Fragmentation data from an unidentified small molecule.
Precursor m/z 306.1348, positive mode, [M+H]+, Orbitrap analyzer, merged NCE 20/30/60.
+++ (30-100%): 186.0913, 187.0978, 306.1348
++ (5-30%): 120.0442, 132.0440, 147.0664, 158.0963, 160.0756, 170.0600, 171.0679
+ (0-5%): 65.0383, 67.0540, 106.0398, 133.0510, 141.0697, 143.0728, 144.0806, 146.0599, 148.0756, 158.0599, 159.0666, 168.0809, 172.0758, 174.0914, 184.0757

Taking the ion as [M+H]+, the neutral mass is 306.1348 - 1.0073 = 305.1275 Da.
We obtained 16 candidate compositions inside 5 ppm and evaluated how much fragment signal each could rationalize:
C17H15N5O -0.4 ppm, 100%
C9H17ClFN9 -1.4 ppm, 75%
C8H21ClFN5O4 +3.0 ppm, 40%
C16H19NO5 +3.9 ppm, 70%
C14H16FN5O2 -4.2 ppm, 100%
Fragment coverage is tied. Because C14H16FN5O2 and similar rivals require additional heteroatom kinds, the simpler C17H15N5O is chosen (-0.4 ppm; RDBE 13).
Fragments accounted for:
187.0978 C10H11N4+, loss of C7H5NO
186.0913 C12H12NO+, loss of C5H4N4
171.0679 C11H9NO+, loss of C6H7N4
160.0756 C10H10NO+, loss of C7H6N4
147.0664 C7H7N4+, loss of C10H9NO
These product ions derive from N#Cc1nccnc1N1CCCC(c2nc3ccccc3o2)C1, molecular formula C17H15N5O.
